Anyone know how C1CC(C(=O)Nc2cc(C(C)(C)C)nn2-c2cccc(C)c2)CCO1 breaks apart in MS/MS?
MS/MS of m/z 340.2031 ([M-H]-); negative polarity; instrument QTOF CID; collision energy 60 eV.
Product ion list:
n          m/e        rel. int.
--------------------------------
1          106.066    10
2          107.049    3
3          138.104    3
4          155.061    3
5          170.072    2
6          177.067    6
7          212.119    31
8          216.114    5
9          228.150    6
10         238.098    9
11         240.115    2
12         274.135    2
13         276.149    2
14         310.156    5
15         324.172    100
Ion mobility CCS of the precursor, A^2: 195.4
